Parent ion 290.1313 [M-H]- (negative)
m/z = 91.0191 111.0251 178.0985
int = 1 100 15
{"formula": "C15H18FN3O2", "precursor_ion": "C15H17FN3O2-", "fragments": "178.0985 C9H12N3O-; 111.0251 C6H4FO-", "smiles": "CCc1cc(C(=O)NCC(C)Oc2cccc(F)c2)[nH]n1", "name": "3-ethyl-N-[2-(3-fluorophenoxy)propyl]-1H-pyrazole-5-carboxamide", "instrument": "Bruker timsTOF Pro 2", "collision_energy": "20 eV", "ccs": "176.0"}
